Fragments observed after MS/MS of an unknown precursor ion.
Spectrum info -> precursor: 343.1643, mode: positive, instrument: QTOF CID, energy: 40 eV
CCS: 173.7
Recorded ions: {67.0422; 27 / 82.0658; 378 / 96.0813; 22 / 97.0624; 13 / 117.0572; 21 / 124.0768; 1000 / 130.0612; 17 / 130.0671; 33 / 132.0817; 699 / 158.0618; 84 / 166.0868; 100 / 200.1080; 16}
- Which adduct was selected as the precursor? [M+H]+
- MONOISOTOPIC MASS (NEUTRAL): 342.1580
- Peak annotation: 166.0868 C9H12NO2+; 158.0618 C10H8NO+; 132.0817 C9H10N+; 124.0768 C7H10NO+; 82.0658 C5H8N+
- What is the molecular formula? C19H22N2O4
- Which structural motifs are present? carboxylic acid; amide; benzene ring
- Annotated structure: Cc1noc(C)c1C(C)CC(=O)N1CCC(C(=O)O)c2ccccc21
